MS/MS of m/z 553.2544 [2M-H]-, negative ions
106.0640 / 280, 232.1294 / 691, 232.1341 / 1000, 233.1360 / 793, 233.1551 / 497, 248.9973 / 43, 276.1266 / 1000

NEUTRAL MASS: 277.1314
FORMULA: C15H19NO4
SMILES: Cc1ccc(NC(=O)COC2CCCC2)cc1C(=O)O
INSTRUMENT: Bruker timsTOF Pro 2
COLLISION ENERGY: 40 eV
CCS: 241.8
